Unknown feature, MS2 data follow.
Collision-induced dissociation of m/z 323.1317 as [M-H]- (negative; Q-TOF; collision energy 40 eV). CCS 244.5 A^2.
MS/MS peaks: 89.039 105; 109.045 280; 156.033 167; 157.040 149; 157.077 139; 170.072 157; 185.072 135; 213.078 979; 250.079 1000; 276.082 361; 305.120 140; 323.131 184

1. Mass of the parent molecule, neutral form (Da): 324.1386
2. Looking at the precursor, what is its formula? C18H16FN4O-
3. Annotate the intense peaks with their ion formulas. 305.120 C18H14FN4-; 213.078 C11H9N4O-; 170.072 C10H8N3-; 157.077 C10H9N2-; 109.045 C7H6F-
4. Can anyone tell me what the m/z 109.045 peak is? C7H6F-
5. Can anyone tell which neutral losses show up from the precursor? H2O (water) to 305.120
6. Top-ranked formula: C18H17FN4O
7. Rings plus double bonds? 12
8. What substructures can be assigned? amide; benzene ring; aryl fluoride
9. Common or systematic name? N-[2-(3-ethyl-1H-1,2,4-triazol-5-yl)phenyl]-3-fluoro-4-methylbenzamide
10. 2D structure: CCc1n[nH]c(-c2ccccc2NC(=O)c2ccc(C)c(F)c2)n1
